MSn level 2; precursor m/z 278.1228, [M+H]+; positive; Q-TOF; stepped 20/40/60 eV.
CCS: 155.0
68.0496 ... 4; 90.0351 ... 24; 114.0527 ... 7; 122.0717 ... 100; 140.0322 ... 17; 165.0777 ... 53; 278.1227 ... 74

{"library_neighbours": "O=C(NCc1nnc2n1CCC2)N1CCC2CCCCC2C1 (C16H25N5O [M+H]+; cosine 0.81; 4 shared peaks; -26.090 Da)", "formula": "C10H14F3N5O", "precursor_ion": "C10H15F3N5O+", "smiles": "CN(CC(F)(F)F)C(=O)NC1CCCn2ncnc21"}
